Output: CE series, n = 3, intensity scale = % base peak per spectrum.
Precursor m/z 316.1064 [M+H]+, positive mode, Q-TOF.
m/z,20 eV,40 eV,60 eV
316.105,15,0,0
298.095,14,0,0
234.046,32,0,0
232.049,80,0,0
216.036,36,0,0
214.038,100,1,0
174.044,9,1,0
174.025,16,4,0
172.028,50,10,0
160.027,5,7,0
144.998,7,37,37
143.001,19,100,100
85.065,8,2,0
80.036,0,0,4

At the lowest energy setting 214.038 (C8H9ClN3O2+) is the base peak; at the highest, 143.001 (C5H4ClN2O+) is.
{"fragments": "298.095 C13H17ClN3O3+, 232.049 C8H11ClN3O3+, 214.038 C8H9ClN3O2+, 172.028 C6H7ClN3O+, 143.001 C5H4ClN2O+", "formula": "C13H18ClN3O4", "smiles": "Cn1cc(Cl)c(C(=O)N(CCC(=O)O)C2CCOCC2)n1", "name": "3-[1-(4-chloro-1-methyl-1H-pyrazol-3-yl)-N-(oxan-4-yl)formamido]propanoic acid"}
